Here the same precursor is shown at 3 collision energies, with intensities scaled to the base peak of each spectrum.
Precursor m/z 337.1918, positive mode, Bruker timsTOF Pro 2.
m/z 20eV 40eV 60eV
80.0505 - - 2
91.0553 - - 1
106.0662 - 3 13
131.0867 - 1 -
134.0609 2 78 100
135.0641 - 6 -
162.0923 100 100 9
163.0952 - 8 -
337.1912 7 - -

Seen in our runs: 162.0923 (C10H12NO+) tops the low-energy scan, 134.0609 (C8H8NO+) tops the high-energy scan.
1. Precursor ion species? [M+H]+
2. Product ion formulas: 162.0923 C10H12NO+, 134.0609 C8H8NO+, 106.0662 C7H8N+
3. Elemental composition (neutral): C21H24N2O2
4. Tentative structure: O=C(NC1CCCOC1c1ccncc1)C1(Cc2ccccc2)CC1
5. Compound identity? 1-benzyl-N-[(2R,3S)-2-(pyridin-4-yl)oxan-3-yl]cyclopropane-1-carboxamide
